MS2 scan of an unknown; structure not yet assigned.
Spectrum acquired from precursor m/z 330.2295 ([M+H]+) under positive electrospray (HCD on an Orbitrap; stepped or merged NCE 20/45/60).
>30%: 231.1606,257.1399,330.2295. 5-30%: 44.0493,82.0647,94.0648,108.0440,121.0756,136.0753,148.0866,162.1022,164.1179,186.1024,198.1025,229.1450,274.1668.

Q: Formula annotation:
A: C18H27N5O
Q: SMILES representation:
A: CC(C)(C)NC(=O)N1CC2CN(c3ccc(C4CC4)nn3)CC2C1
